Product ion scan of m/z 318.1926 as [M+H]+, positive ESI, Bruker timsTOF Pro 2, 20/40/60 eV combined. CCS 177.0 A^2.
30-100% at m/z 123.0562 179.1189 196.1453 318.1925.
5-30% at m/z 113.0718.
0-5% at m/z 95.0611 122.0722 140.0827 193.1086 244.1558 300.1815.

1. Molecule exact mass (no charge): 317.1852
2. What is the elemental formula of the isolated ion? C16H24N5O2+
3. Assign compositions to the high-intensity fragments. 196.1453 C10H18N3O+; 179.1189 C10H15N2O+; 123.0562 C6H7N2O+
4. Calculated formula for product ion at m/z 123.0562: C6H7N2O+
5. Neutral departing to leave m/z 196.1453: C6H6N2O
6. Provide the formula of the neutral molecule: C16H23N5O2
7. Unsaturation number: 8
8. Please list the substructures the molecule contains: amide, pyrazole
9. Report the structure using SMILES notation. C(C)c1nnc(CC2CCC(NC(=O)c3n[nH]c(C)c3C)C2)o1
